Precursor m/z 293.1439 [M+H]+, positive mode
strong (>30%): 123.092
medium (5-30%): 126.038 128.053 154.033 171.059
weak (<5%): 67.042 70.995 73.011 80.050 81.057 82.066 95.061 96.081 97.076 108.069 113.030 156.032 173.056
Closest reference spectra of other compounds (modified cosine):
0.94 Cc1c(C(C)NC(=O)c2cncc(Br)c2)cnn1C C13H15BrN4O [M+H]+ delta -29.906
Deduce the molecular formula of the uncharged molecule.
C14H20N4OS
Fragment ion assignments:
171.059 C7H11N2OS+, 154.033 C7H8NOS+, 128.053 C6H10NS+, 126.038 C6H8NS+, 123.092 C7H11N2+, 113.030 C5H7NS+, 97.076 C5H9N2+
Proposed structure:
CCc1nc(C)c(C(=O)NC(C)c2cnn(C)c2C)s1
Instrument:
Bruker timsTOF Pro 2
Which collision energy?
40 eV
Collision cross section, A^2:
177.3
